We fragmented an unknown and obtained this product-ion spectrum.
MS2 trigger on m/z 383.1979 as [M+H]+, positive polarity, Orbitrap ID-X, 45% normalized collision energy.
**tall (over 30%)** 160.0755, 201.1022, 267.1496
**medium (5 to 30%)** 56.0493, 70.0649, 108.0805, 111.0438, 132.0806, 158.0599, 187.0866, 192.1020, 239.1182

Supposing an [M+H]+ ion, M works out to 383.1979 - 1.0073 = 382.1906 Da.
Candidates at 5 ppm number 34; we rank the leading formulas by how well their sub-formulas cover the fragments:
C22H26N2O4 +3.6 ppm, 100%
C20H23FN6O -2.9 ppm, 96%
C22H27ClN4 -4.7 ppm, 96%
C12H25ClF2N10 -3.7 ppm, 92%
Second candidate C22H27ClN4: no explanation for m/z 192.1020. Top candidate C22H26N2O4: C11H14NO2+.
Of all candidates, C22H26N2O4 explains the product ions best (+3.6 ppm, RDBE 11).
Observed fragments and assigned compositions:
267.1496 C17H19N2O+, loss of C5H8O3
201.1022 C12H13N2O+, loss of C10H14O3
187.0866 C11H11N2O+, loss of C11H16O3
160.0755 C10H10NO+, loss of C12H17NO3
108.0805 C7H10N+, loss of C15H17NO4
Spectrum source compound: C=CC1CN2CCC3(C(=O)Nc4ccccc43)C2CC1C(=COC)C(=O)OC, C22H26N2O4.
Biosynthetic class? Alkaloids; Tryptophan alkaloids; Simple oxindole alkaloids
